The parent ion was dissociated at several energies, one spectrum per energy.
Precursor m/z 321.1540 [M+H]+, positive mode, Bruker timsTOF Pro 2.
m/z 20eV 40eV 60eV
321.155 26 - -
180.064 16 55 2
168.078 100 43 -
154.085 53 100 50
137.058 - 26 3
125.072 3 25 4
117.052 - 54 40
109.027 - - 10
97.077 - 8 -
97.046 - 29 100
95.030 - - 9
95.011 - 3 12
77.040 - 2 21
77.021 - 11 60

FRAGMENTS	180.064 C7H9F3NO+, 168.078 C7H10N3O2+, 154.085 C6H11F3N+, 137.058 C6H8F3+, 117.052 C6H7F2+, 109.027 C4H4F3+, 95.011 C3H2F3+, 77.021 C3H3F2+
FORMULA	C13H19F3N4O2
SMILES	Cc1noc(CCCNC(=O)N2CCCC(C(F)(F)F)C2)n1
